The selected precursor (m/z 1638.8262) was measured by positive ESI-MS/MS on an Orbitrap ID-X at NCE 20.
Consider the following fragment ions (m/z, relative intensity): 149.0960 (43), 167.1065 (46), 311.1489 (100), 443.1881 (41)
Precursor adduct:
[M+NH4]+
What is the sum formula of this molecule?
C78H124O35
Assign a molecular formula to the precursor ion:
C78H128NO35+
Annotate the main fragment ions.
167.1065 C10H15O2+; 149.0960 C10H13O+
Neutral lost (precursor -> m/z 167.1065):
C68H113NO33
Is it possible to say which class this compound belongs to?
Prenol lipids / Terpene glycosides
Proposed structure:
C1(OCC2OC(OC3CCC4(C)C(CCC5(C)C4CC=C4C6CC(C)(C)CCC6(C(=O)OC6OC(CO)C(O)C(OC(=O)C(C)=CCCC(C)(O)C=C)C6OC6OC(C)C(OC7OCC(O)C(OC8OCC(O)C(O)C8O)C7O)C(O)C6O)CCC45C)C3(C)C)C(O)C(O)C2O)OCC(O)C(O)C1OC1OCC(O)C(O)C1O
Taxa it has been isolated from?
Gleditsia sinensis
